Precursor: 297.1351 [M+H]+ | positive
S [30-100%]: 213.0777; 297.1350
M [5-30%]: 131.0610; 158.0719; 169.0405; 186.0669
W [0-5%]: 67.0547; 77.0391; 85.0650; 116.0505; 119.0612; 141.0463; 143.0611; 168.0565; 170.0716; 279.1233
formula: C16H16N4O2
fragments: 213.0777 C11H9N4O+; 186.0669 C10H8N3O+; 85.0650 C5H9O+
smiles: O=c1c2cnn(-c3ccccc3)c2ncn1CC1CCCO1
name: 5-[(oxolan-2-yl)methyl]-1-phenyl-1H,4H,5H-pyrazolo[3,4-d]pyrimidin-4-one
instrument: Bruker timsTOF Pro 2
collision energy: 20/40/60 eV combined
ccs: 169.7
